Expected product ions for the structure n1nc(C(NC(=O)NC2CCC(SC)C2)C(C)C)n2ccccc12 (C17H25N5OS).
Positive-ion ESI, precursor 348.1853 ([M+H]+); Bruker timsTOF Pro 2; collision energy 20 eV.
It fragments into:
dominant (30-100%): 174.103, 191.130, 217.109. intermediate (5-30%): 120.056, 348.186.
